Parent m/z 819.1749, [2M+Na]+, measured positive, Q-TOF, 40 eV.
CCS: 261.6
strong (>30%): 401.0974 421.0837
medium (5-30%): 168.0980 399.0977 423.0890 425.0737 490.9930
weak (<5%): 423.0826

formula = C17H20Cl2N4O3
precursor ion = C34H40Cl4N8NaO6+
